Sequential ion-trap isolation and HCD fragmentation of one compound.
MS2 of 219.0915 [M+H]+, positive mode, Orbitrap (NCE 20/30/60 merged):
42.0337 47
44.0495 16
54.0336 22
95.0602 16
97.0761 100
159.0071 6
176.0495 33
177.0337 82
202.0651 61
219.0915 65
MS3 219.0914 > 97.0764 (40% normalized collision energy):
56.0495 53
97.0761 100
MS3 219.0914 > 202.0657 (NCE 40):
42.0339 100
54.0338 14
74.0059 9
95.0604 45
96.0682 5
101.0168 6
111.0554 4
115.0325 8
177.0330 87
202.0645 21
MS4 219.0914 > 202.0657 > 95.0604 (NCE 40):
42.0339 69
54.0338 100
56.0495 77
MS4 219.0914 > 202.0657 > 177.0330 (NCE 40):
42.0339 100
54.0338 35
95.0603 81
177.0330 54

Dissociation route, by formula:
C7H15N4O2S+ -(C2H6N2O2S)-> C5H9N2+
C7H15N4O2S+ -(H3N)-> C7H12N3O2S+ -(C2H5NO2S)-> C5H7N2+
formula: C7H14N4O2S
smiles: n1c(S(=O)(=O)NCCN)cn(C)c1C
